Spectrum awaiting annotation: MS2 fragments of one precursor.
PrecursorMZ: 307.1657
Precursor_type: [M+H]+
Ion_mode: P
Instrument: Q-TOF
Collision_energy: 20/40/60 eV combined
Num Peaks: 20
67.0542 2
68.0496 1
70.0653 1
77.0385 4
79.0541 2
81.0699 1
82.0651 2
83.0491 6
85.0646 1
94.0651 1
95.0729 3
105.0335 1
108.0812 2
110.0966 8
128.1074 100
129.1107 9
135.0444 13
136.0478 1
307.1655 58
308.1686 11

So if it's [M+H]+, the molecule itself is 307.1657 - 1.0073 = 306.1584 Da.
Candidate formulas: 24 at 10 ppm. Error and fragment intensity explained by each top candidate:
C9H22N8O2S -0.7 ppm, 79%
C16H22N2O4 +1.5 ppm, 88%
C10H23N6O3P +4.9 ppm, 79%
C9H19FN8O3 +6.6 ppm, 79%
C14H19FN6O -6.6 ppm, 80%
C16H22N2O4 was retained as the molecular formula: +1.5 ppm, RDBE 7, best fragment agreement.
Major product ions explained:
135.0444 C8H7O2+, loss of C8H16N2O2
128.1074 C7H14NO+, loss of C9H9NO3
110.0966 C7H12N+, loss of C9H11NO4
83.0491 C5H7O+, loss of C11H16N2O3
77.0385 C6H5+, loss of C10H18N2O4; phenyl
Top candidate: N-[(1,3-dioxaindan-4-yl)methyl]-2-[4-(hydroxymethyl)piperidin-1-yl]acetamide, C16H22N2O4, SMILES C1(CO)CCN(CC(=O)NCc2cccc3c2OCO3)CC1
